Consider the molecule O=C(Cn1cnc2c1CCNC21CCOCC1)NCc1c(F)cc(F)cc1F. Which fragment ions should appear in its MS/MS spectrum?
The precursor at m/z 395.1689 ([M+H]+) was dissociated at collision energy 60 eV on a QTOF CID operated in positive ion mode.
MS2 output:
94.0661|5  95.0613|4  106.0661|6
108.0819|8  118.0659|5  119.0630|9
120.0686|5[C7H8N2+]  120.0817|9  121.0774|5
132.0690|7  133.0771|20  135.0925|48
145.0268|100[C7H4F3+]  147.0924|34  159.0924|6
175.0877|10  202.0485|4[C9H7F3NO+]  308.1014|5[C15H13F3N3O+]
321.1098|12  336.1339|49[C17H17F3N3O+]
